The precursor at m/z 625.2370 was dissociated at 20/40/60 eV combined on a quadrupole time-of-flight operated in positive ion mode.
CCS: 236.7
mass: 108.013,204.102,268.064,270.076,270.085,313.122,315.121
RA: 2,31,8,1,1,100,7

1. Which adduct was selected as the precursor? [2M+H]+
2. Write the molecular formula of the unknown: C14H20N2O4S
3. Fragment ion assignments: 313.122 C14H21N2O4S+, 268.064 C12H14NO4S+, 204.102 C12H14NO2+
4. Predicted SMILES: CC(C(=O)N1CC(O)C1)c1ccc(S(=O)(=O)N(C)C)cc1
